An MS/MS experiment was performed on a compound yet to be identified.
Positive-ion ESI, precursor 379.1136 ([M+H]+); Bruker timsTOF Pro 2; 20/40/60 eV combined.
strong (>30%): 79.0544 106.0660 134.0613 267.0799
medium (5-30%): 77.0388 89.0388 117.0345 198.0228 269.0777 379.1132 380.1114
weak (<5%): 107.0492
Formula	C18H19FN2O4S
Smiles	Cc1cc(C(N)=O)cc(S(=O)(=O)N2CCC(Oc3ccccc3F)C2)c1
